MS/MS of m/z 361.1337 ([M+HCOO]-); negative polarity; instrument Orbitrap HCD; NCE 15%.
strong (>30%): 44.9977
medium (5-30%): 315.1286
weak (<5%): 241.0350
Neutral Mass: 316.1358
Candidate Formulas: C16H20N4OS (-0.9 ppm), C8H22ClFN8S (-1.8 ppm), C13H18F2N4O3 (+2.5 ppm), C18H21ClN2O (+4.0 ppm), C11H24O10 (-4.6 ppm); 22 CHNOPSFCl formulas within 5 ppm
Formula: C16H20N4OS
Fragments: 315.1286 C16H19N4OS-
Smiles: Cc1csc(C(=O)N2CCC(Nc3cc(C)ncn3)CC2)c1
